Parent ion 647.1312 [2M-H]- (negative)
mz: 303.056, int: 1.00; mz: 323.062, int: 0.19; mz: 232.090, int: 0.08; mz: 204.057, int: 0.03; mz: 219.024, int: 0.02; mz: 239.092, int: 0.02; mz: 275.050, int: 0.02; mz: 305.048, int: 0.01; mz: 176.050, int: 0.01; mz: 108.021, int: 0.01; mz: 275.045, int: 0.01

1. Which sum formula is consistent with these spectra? C13H13FN4O3S
2. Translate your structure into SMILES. O=C(Nc1cn[nH]c1)c1ccc(F)c(S(=O)(=O)NC2CC2)c1
3. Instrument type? Bruker timsTOF Pro 2
4. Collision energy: 40 eV
5. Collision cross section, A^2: 230.6
